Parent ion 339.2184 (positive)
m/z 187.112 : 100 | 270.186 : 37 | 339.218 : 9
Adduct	[M+H]+
Neutral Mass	338.2107
Formula	C20H26N4O
Fragments	270.186 C18H24NO+; 187.112 C13H15O+
Smiles	O=C(c1ccc(C2CCCCC2)cc1)N1CCCC(n2ccnn2)C1
Instrument	Orbitrap ID-X
Collision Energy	NCE 20%
